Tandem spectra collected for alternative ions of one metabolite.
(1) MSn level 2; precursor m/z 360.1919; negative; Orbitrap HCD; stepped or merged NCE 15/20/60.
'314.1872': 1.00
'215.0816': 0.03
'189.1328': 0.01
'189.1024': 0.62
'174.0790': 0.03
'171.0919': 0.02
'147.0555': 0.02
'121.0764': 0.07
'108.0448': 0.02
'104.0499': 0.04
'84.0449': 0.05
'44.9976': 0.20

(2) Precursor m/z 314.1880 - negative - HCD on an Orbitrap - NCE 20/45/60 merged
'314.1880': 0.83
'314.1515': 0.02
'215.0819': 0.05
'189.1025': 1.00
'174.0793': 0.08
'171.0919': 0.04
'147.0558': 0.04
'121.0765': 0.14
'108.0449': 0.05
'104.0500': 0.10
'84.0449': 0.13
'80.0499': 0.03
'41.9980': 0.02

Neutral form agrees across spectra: 315.1937 from 360.1919 as [M+HCOO]-; 315.1953 from 314.1880 as [M-H]-.
formula	C18H25N3O2
fragments	from the [M+HCOO]- precursor, 314.1872 C18H24N3O2-; 189.1024 C11H13N2O-; 121.0764 C7H9N2-; 104.0499 C7H6N-; 84.0449 C4H6NO-
smiles	c1(C)ccc(NC(=O)NC2CCCCC2)cc1NC(=O)C1CC1
